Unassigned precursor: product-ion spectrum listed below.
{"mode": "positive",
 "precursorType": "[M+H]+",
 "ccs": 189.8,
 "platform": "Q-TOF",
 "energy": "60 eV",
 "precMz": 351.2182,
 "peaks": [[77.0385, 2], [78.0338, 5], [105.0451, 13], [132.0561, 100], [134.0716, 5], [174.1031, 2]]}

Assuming [M+H]+, what neutral mass results? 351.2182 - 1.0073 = 350.2109 Da.
Of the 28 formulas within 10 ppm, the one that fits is C21H26N4O (+0.7 ppm, RDBE 11).
Interpretation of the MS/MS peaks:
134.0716 C7H8N3+, loss of C14H19NO
132.0561 C7H6N3+, loss of C14H21NO
78.0338 C5H4N+, loss of C16H23N3O
Suggested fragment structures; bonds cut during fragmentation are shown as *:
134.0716 *Cc1cnc2c(cnn2*)c1
132.0561 *Cc1cnc2c(cnn2*)c1
Identified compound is {[(2S,3R)-2-phenyloxolan-3-yl]methyl}({[1-(propan-2-yl)-1H-pyrazolo[3,4-b]pyridin-5-yl]methyl})amine; C21H26N4O; CC(C)n1ncc2cc(CNCC3CCOC3c3ccccc3)cnc21
